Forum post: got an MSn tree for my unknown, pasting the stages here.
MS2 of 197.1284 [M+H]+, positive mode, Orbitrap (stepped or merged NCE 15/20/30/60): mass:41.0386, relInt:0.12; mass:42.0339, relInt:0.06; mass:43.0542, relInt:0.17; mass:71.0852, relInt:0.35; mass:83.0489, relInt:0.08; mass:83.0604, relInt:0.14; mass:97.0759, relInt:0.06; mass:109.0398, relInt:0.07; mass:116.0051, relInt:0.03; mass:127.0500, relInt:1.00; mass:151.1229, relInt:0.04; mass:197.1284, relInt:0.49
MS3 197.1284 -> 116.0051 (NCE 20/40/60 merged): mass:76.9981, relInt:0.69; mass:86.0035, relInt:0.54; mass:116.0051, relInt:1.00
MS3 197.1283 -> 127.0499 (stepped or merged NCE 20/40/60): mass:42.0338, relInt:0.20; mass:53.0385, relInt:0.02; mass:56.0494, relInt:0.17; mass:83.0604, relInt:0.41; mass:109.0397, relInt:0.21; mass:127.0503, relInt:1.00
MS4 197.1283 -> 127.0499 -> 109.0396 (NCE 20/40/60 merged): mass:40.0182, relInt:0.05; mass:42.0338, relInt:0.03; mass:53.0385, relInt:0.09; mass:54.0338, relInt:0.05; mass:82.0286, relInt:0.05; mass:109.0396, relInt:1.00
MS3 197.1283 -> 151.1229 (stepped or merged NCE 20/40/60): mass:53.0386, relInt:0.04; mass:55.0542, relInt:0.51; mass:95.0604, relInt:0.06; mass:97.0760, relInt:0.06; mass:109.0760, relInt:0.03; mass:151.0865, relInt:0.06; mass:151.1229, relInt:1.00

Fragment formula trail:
C10H17N2O2+ -(C5H10)-> C5H7N2O2+ -(H2O)-> C5H5N2O+
C10H17N2O2+ -(CH2O2)-> C9H15N2+
1. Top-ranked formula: C10H16N2O2
2. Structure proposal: Cc1c(C(=O)O)cnn1C(C)C(C)C
